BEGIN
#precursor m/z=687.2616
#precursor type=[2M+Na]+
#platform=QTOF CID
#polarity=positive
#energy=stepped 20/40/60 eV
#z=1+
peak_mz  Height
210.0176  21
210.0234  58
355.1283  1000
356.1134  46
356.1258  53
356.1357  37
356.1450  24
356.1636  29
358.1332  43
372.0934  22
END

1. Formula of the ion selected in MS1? C34H40N4NaO10+
2. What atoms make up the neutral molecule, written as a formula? C17H20N2O5
3. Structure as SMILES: O=C(NCC1(CCO)CCOC1)c1ccc(-c2ccco2)[nH]c1=O
4. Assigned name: 6-(furan-2-yl)-N-{[3-(2-hydroxyethyl)oxolan-3-yl]methyl}-2-oxo-1,2-dihydropyridine-3-carboxamide
